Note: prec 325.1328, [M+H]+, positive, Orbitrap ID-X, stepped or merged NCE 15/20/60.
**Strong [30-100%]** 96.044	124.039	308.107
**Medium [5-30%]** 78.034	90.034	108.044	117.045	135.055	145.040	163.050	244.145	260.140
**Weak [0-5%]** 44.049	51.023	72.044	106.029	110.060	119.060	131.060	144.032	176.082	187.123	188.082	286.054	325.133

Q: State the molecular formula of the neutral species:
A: C14H20N4O3S
Q: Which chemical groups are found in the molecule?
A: amide; sulfonamide; pyridine; imidazole
Q: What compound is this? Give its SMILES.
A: CC(C)CCN(C)C(=O)c1nc(S(N)(=O)=O)c2ccccn12
